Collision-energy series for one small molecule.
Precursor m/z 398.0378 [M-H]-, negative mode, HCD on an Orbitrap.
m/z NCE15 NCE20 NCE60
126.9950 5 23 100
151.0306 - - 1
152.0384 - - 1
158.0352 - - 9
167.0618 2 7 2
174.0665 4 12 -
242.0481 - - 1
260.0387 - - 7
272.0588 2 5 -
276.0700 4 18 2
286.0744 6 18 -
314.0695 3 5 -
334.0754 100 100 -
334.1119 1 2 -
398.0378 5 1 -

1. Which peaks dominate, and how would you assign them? 334.0754 C16H14ClFN3O2-, 286.0744 C15H13ClN3O-, 174.0665 C9H8N3O-
2. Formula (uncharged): C16H15ClFN3O4S
3. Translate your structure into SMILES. CN1c2cc(F)c(NC(=O)COc3ccc(Cl)cc3)cc2N(C)S1(=O)=O
